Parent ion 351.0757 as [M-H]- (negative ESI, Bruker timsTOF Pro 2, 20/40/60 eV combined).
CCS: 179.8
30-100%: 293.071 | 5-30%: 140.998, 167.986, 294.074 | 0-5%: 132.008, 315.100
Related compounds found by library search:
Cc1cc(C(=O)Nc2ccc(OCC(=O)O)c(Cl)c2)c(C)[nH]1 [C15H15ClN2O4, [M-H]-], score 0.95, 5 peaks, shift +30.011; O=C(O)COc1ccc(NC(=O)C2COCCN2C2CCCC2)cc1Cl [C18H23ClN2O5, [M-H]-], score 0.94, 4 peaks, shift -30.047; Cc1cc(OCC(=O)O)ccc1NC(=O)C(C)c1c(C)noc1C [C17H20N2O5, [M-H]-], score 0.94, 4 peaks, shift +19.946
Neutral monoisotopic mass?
352.0826
Possible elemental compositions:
C16H17ClN2O5 (+1.1 ppm), C15H12N8OS (-7.1 ppm), C19H13FN2O4 (-8.4 ppm); 123 CHNOPSFCl formulas within 10 ppm
Which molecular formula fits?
C16H17ClN2O5
Peak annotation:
293.071 C14H14ClN2O3-, 167.986 C7H3ClNO2-
Note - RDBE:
9
Elucidated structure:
Cc1noc(C)c1C(C)C(=O)Nc1ccc(OCC(=O)O)c(Cl)c1
Name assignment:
2-{2-chloro-4-[2-(3,5-dimethyl-1,2-oxazol-4-yl)propanamido]phenoxy}acetic acid
